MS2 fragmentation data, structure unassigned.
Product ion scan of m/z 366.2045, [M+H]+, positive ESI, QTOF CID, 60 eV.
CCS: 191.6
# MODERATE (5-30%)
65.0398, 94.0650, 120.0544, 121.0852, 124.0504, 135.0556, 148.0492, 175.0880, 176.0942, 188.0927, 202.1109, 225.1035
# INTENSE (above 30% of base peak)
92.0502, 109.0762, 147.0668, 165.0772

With [M+H]+ as the ion type, we get M = 366.2045 - 1.0073 = 365.1972.
Taking C19H23N7O from the 40 candidates at 10 ppm (+2.2 ppm error, RDBE 12).
Consistent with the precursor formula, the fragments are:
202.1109 C10H12N5+, loss of C9H12N2O
188.0927 C9H10N5+, loss of C10H14N2O
176.0942 C8H10N5+, loss of C11H14N2O
175.0880 C10H11N2O+, loss of C9H13N5
147.0668 C7H7N4+, loss of C12H17N3O
109.0762 C6H9N2+, loss of C13H15N5O
94.0650 C6H8N+, loss of C13H16N6O
92.0502 C6H6N+, loss of C13H18N6O
65.0398 C5H5+, loss of C14H19N7O
Here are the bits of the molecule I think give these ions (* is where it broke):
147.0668 *c1nc(C)nc2c1cnn2C
109.0762 *Nc1cccc(C)n1
94.0650 *c1cccc(C)n1
92.0502 *c1cccc(C)n1
These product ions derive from Cc1cccc(NC(=O)C2CCCN(c3nc(C)nc4c3cnn4C)C2)n1, molecular formula C19H23N7O.
